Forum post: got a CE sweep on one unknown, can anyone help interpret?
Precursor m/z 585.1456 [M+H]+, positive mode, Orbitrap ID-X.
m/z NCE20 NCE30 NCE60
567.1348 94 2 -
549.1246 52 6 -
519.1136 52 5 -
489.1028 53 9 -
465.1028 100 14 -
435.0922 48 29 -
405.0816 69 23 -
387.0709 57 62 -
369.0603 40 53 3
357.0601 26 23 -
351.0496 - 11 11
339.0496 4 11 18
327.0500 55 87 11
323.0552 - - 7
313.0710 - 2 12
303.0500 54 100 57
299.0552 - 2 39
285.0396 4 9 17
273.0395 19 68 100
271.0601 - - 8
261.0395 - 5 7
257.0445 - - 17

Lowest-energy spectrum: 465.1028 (C21H21O12+) on top. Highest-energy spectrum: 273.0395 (C14H9O6+) on top.
fragments: 567.1348 C25H27O15+, 549.1246 C25H25O14+, 519.1136 C24H23O13+, 489.1028 C23H21O12+, 465.1028 C21H21O12+, 435.0922 C20H19O11+, 405.0816 C19H17O10+, 387.0709 C19H15O9+
formula: C25H28O16
smiles: O=c1c2cc(OC3OC(CO)C(O)C(O)C3O)c(O)cc2oc2cc(O)c(C3OC(CO)C(O)C(O)C3O)c(O)c12
name: Neomangiferin
main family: Gentianaceae
